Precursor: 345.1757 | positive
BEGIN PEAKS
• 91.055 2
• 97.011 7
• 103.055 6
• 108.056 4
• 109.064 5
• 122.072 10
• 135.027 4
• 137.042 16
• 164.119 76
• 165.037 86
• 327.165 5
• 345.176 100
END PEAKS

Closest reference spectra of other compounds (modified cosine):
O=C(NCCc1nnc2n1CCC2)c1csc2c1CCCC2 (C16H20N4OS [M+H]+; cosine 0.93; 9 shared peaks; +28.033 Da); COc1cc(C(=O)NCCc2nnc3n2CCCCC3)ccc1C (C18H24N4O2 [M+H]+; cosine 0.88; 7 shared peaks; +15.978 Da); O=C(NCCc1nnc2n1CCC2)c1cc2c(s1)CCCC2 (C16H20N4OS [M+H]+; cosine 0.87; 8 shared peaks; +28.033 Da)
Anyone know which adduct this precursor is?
[M+H]+
Theoretical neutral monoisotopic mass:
344.1671
State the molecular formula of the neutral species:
C18H24N4OS
Deduce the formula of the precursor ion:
C18H25N4OS+
Major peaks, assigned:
165.037 C9H9OS+; 164.119 C9H14N3+; 137.042 C8H9S+
In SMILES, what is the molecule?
O=C(NCCc1nnc2n1CCCCC2)c1csc2c1CCCC2
Instrument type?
Bruker timsTOF Pro 2
Which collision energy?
20/40/60 eV combined
